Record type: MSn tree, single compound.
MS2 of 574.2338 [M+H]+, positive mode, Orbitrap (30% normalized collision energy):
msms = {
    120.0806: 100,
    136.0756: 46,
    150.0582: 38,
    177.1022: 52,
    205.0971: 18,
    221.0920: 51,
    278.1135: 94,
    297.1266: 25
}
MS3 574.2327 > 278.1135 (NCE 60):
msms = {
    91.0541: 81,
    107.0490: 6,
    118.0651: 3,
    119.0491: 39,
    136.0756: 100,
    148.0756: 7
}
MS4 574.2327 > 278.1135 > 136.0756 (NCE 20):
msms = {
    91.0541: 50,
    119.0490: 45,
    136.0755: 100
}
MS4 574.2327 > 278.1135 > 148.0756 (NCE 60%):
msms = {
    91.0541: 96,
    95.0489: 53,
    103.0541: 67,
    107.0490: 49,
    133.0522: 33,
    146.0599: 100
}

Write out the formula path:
C27H36N5O7S+ -(C14H20N2O3S)-> C13H16N3O4+ -(C5H6N2O3)-> C8H10NO+
C27H36N5O7S+ -(C14H20N2O3S)-> C13H16N3O4+ -(C4H6N2O3)-> C9H10NO+
What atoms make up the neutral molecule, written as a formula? C27H35N5O7S. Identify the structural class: Carboxylic acids and derivatives / Amino acids, peptides, and analogues. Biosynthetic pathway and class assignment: Amino acids and Peptides > Small peptides > Tripeptides. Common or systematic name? MET-enkephalin. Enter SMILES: CSCCC(NC(=O)C(Cc1ccccc1)NC(=O)CNC(=O)CNC(=O)C(N)Cc1ccc(O)cc1)C(=O)O. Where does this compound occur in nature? Mytilus edulis.
